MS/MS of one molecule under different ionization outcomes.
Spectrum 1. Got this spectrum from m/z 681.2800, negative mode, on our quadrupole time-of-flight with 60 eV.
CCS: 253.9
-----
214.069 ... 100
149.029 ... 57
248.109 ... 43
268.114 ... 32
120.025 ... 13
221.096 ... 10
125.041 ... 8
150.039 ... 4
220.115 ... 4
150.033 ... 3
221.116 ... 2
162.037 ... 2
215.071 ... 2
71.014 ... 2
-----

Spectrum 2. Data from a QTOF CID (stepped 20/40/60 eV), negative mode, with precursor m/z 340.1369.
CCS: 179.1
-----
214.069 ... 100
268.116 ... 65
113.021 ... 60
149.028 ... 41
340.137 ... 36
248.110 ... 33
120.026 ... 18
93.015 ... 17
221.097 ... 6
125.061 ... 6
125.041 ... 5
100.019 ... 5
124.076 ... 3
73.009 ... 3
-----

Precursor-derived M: 341.1436 from 681.2800 as [2M-H]-, 341.1442 from 340.1369 as [M-H]-.
{"formula": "C17H21F2NO4", "fragments": "from the [M-H]- precursor, 268.116 C14H16F2NO2-, 248.110 C14H15FNO2-, 214.069 C10H10F2NO2-, 149.028 C8H4FNO-, 113.021 C6H3F2-", "smiles": "Fc1c(F)cccc1CN(CCC(=O)O)C(=O)CC1CCOCC1"}
